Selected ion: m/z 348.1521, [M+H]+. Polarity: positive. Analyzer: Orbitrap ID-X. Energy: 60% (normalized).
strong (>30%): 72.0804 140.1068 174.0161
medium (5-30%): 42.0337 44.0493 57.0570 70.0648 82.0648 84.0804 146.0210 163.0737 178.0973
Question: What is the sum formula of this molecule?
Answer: C15H20F3N3O3
Question: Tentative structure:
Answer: CC1COCC(CO)(CNC(=O)c2ccnc(C(F)(F)F)c2)N1C
